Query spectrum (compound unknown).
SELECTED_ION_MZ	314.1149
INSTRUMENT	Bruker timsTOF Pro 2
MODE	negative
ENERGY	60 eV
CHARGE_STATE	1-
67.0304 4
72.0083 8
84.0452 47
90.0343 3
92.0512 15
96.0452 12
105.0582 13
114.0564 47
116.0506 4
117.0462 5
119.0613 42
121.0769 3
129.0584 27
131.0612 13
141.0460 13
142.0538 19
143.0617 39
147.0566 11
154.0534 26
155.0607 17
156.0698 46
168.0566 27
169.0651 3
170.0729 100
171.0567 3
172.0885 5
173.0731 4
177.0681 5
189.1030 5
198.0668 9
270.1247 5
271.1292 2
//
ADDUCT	[M-H]-
NEUTRAL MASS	315.1219
PRECURSOR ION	C16H16N3O4-
FRAGMENTS	170.0729 C10H8N3-; 114.0564 C5H8NO2-; 84.0452 C4H6NO-
FORMULA	C16H17N3O4
RDBE	10
GROUPS	carboxylic acid; amide; benzene ring; pyrazole
SMILES	O=C(O)c1ccn(-c2cccc(CNC(=O)C3CCCO3)c2)n1
